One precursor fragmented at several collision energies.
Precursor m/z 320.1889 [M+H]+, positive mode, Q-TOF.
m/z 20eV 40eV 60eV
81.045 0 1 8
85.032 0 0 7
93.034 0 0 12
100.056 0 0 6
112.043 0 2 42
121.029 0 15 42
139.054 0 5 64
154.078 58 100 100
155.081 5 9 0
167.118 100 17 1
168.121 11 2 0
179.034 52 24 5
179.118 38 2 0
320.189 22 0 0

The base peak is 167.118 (C9H15N2O+) when the collision energy is low and 154.078 (C7H9FN3+) when it is high.
formula	C16H22FN5O
smiles	CCc1ncnc(NCC2CCOC2c2cnn(CC)c2)c1F
